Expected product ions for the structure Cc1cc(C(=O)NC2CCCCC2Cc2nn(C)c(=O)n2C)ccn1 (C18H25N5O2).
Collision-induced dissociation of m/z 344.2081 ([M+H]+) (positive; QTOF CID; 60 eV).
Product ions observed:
69.046:154 / 78.035:56 "C5H4N+" / 79.054:72 "C6H7+" /
81.071:151 "C6H9+" / 92.050:199 "C6H6N+" / 94.066:233 "C6H8N+" /
126.067:1000 "C5H8N3O+" / 137.072:318 "C7H9N2O+"
Collision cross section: 178.1
